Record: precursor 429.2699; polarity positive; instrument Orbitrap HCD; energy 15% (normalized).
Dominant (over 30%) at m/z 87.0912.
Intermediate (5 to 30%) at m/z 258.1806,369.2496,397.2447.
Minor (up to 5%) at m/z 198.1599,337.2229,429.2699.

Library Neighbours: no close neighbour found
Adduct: [M+H]+
Candidate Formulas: C22H43Cl2FO2 (+0.5 ppm), C19H40O10 (+1.1 ppm), C18H38F2N4O3S (-1.5 ppm), C20H36N4O6 (-2.0 ppm), C24H36N4OS (+3.8 ppm); 35 CHNOPSFCl formulas within 5 ppm
Formula: C20H36N4O6
Rdbe: 5
Smiles: CCC(C)C(NC(=O)N1CCN(C(=O)NC(C(=O)OC)C(C)CC)CC1)C(=O)OC
